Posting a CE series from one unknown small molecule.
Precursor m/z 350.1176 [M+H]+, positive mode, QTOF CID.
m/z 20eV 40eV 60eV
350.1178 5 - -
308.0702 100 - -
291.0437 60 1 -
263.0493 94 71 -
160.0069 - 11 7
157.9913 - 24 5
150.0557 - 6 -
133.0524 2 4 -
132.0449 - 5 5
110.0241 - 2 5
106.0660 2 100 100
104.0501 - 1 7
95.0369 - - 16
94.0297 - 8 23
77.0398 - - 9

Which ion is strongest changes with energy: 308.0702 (C13H14N3O4S+) at the low end, 106.0660 (C7H8N+) at the high end.
Question: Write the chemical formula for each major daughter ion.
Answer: 308.0702 C13H14N3O4S+, 291.0437 C13H11N2O4S+, 263.0493 C12H11N2O3S+, 160.0069 C5H6NO3S+, 157.9913 C5H4NO3S+, 106.0660 C7H8N+, 95.0369 C5H5NO+, 94.0297 C5H4NO+
Question: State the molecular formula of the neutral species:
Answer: C16H19N3O4S
Question: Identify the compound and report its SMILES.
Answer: CC(C)Oc1ccc(S(=O)(=O)Nc2ccc(CC(N)=O)cc2)cn1
Question: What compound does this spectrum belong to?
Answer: 2-{4-[6-(propan-2-yloxy)pyridine-3-sulfonamido]phenyl}acetamide
